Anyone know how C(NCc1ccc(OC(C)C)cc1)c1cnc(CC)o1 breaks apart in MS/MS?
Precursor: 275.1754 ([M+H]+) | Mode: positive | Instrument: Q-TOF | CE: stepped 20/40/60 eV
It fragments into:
- STRONG [>30%]: 107.050
- MEDIUM [5-30%]: 77.040	98.061	149.097	275.177
- WEAK [<5%]: 79.056	83.037	110.060	127.088	233.131
Collision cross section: 164.8
